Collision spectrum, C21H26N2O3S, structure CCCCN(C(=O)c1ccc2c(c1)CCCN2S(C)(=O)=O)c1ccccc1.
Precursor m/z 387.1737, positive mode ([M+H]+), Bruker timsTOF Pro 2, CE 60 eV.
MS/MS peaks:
117.059 3 C8H7N+
120.045 3 C7H6NO+
130.066 14 C9H8N+
131.074 100 C9H9N+
158.061 34 C10H8NO+
160.075 4 C10H10NO+
238.054 4 C11H12NO3S+
251.118 15 C16H15N2O+
